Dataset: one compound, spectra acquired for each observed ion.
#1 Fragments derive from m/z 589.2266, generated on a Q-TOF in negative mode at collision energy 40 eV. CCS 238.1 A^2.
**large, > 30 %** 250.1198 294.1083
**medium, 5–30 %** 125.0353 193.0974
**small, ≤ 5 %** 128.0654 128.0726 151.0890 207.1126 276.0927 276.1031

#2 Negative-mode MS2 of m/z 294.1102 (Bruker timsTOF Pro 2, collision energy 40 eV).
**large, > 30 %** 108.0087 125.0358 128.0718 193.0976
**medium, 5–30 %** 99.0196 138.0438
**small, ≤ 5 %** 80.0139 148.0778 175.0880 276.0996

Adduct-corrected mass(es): 295.1169 from 589.2266 as [2M-H]-; 295.1175 from 294.1102 as [M-H]-.
{"formula": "C13H17N3O5", "fragments": "from the [M-H]- precursor, 276.0996 C13H14N3O4-; 138.0438 C6H6N2O2-; 128.0718 C6H10NO2-; 125.0358 C5H5N2O2-; 108.0087 C5H2NO2-", "name": "1-[2-(3-methyl-2,4-dioxo-1,2,3,4-tetrahydropyrimidin-1-yl)acetyl]piperidine-2-carboxylic acid", "smiles": "O=C(Cn1ccc(=O)n(C)c1=O)N1CCCCC1C(=O)O"}
